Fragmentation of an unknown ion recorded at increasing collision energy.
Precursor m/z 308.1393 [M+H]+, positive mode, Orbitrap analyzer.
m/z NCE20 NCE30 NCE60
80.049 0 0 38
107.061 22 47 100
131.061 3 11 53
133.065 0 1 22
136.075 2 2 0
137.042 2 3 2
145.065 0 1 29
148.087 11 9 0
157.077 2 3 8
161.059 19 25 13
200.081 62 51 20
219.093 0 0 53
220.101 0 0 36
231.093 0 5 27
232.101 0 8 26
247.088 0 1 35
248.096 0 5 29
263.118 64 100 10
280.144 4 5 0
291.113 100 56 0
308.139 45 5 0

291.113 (C18H15N2O2+) is most intense at low collision energy but is overtaken by 107.061 (C6H7N2+) at high collision energy.
1. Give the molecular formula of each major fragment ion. 291.113 C18H15N2O2+, 263.118 C17H15N2O+, 248.096 C16H12N2O+, 247.088 C16H11N2O+, 232.101 C16H12N2+, 231.093 C16H11N2+, 220.101 C15H12N2+, 219.093 C15H11N2+
2. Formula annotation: C18H17N3O2
3. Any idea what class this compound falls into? Organoheterocyclic compounds > Benzodiazepines
4. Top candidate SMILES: c1cc(C2Nc3ccccc3NC3=C2C(=O)NC3)ccc1OC
